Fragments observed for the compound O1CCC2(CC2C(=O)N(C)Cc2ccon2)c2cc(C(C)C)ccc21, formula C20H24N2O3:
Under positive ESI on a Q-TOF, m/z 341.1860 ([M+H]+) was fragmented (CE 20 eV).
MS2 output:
dominant	187.0762
intermediate	229.1233,113.0717,341.1864
minor	201.1277
